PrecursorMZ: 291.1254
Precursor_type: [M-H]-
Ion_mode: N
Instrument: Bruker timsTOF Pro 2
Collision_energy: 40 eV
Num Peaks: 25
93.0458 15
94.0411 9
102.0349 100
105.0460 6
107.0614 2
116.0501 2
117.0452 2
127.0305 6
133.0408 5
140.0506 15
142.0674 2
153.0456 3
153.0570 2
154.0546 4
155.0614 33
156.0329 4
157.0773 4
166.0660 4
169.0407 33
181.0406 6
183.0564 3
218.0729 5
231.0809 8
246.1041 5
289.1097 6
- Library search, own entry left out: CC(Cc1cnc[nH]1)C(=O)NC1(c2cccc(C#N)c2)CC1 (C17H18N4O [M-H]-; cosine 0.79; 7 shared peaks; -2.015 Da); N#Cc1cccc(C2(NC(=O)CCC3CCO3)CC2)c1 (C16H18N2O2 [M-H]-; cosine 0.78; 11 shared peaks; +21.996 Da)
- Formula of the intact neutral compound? C17H16N4O
- Assigned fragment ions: 169.0407 C10H5N2O-, 155.0614 C10H7N2-, 140.0506 C10H6N-, 102.0349 C7H4N-, 93.0458 C5H5N2-
- Connectivity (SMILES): N#Cc1cccc(C2(NC(=O)CCc3cnccn3)CC2)c1
- Identified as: N-[1-(3-cyanophenyl)cyclopropyl]-3-(pyrazin-2-yl)propanamide
